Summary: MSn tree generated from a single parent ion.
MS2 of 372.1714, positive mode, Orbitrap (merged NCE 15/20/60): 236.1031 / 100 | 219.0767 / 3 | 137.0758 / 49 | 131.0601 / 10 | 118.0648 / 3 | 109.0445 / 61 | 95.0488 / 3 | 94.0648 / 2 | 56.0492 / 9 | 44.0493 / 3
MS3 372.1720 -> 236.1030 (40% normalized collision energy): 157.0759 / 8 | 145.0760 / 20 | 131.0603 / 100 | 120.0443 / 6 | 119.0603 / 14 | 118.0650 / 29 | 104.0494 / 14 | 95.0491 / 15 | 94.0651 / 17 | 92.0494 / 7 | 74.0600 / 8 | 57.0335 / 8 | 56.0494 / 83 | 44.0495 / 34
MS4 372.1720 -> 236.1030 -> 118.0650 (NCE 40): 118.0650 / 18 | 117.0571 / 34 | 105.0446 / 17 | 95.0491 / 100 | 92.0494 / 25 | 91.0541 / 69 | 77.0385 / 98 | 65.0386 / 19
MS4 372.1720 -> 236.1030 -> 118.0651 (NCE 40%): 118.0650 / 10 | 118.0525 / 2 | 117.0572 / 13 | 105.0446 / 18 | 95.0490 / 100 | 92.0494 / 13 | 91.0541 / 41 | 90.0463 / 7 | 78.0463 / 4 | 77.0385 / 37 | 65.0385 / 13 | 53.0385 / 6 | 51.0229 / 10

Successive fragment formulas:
C20H23FN3O3+ -(C9H9F)-> C11H14N3O3+ -(C3H6N2O3)-> C8H8N+
C20H23FN3O3+ -(C9H9F)-> C11H14N3O3+ -(C3H6N2O3)-> C8H8N+
adduct	[M+H]+
formula	C20H22FN3O3
smiles	CC(C)(NCC(O)Cn1c(-c2ccccc2)noc1=O)c1cccc(F)c1
